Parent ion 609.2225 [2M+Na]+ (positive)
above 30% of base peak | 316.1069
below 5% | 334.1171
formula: C17H15N3O2
instrument: Bruker timsTOF Pro 2
collision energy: 40 eV
ccs: 227.2
